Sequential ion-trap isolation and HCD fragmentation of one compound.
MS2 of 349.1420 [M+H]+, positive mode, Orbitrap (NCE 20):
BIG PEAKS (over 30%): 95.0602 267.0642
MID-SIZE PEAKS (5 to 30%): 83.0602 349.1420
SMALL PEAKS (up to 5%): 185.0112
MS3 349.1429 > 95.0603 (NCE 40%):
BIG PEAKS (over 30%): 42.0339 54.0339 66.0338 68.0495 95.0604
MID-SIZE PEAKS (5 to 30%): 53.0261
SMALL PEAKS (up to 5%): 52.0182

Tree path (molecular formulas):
C17H22ClN4O2+ -(C12H15ClN2O2)-> C5H7N2+
Which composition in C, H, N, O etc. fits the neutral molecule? C17H21ClN4O2
Q: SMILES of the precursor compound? Cc1[nH]ncc1CNC(=O)c1cnc(OC2CCCCC2)c(Cl)c1
